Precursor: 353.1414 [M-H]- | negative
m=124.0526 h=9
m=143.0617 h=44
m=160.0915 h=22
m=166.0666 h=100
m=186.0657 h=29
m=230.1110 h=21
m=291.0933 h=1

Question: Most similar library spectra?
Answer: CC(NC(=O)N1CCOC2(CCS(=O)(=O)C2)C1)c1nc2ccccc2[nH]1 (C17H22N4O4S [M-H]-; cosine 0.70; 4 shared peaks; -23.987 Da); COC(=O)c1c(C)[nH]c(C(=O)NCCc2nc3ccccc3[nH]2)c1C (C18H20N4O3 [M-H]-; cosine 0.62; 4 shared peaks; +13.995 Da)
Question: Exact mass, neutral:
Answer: 354.1492
Question: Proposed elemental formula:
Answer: C19H19FN4O2
Question: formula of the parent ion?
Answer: C19H18FN4O2-
Question: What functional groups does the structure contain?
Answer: urea; benzene ring; imidazole; aryl fluoride
Question: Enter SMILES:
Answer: CC(NC(=O)N1CCOc2cccc(F)c2C1)c1nc2ccccc2[nH]1
Question: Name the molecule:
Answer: N-[(1S)-1-(1H-1,3-benzodiazol-2-yl)ethyl]-6-fluoro-2,3,4,5-tetrahydro-1,4-benzoxazepine-4-carboxamide
Question: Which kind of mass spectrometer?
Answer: Bruker timsTOF Pro 2
Question: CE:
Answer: 20 eV
Question: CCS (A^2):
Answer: 206.1
